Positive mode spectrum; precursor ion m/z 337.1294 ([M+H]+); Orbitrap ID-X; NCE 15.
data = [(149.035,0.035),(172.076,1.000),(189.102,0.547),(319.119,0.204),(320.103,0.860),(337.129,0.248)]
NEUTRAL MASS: 336.1222
PRECURSOR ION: C18H17N4O3+
FORMULA: C18H16N4O3
SMILES: c1cccc2cc(CNC(=O)c3cccnc3C(N)=O)c(=O)n(C)c12
